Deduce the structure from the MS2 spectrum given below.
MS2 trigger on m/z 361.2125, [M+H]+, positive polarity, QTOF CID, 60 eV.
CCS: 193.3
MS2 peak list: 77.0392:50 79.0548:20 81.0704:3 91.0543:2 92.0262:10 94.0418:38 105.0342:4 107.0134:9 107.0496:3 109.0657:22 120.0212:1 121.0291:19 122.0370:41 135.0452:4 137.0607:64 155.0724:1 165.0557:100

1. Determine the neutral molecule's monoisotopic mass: 360.2049
2. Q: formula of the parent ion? C20H29N2O4+
3. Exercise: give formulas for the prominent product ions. 165.0557 C9H9O3+, 137.0607 C8H9O2+, 122.0370 C7H6O2+, 94.0418 C6H6O+, 77.0392 C6H5+
4. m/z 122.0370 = C7H6O2+
5. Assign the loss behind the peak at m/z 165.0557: C11H20N2O
6. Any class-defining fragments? 135.0452 = methylenedioxybenzyl or methoxybenzoyl, 105.0342 = benzoyl, 77.0392 = phenyl
7. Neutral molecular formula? C20H28N2O4
8. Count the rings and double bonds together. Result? 8
9. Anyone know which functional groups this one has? amide, methoxy, benzene ring, piperidine
10. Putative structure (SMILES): COc1ccc(C(=O)N2CCC(NC(=O)C(C)C3CC3)CC2)cc1OC
